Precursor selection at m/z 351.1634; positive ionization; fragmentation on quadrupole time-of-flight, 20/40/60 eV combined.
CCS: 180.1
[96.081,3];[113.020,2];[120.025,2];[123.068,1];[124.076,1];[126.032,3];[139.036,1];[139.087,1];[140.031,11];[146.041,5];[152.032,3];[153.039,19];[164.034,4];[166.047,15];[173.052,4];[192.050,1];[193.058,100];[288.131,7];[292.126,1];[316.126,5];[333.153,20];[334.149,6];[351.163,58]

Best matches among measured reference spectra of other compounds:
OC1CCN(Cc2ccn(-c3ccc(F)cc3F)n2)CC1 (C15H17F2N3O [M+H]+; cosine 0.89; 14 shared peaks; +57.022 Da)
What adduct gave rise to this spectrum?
[M+H]+
Based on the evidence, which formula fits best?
C17H20F2N4O2
Which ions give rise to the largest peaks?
333.153 C17H19F2N4O+; 316.126 C17H16F2N3O+; 288.131 C16H16F2N3+; 193.058 C10H7F2N2+; 146.041 C9H5FN+; 96.081 C6H10N+
List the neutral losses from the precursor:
H2O (water) to 333.153
Moieties:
amide; alcohol; tertiary amine; benzene ring; piperidine; pyrazole; aryl fluoride
SMILES:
c1(F)ccc(-n2ccc(CN3CCCC(O)(CC(N)=O)C3)n2)c(F)c1
Putative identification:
2-(1-{[1-(2,4-difluorophenyl)-1H-pyrazol-3-yl]methyl}-3-hydroxypiperidin-3-yl)acetamide
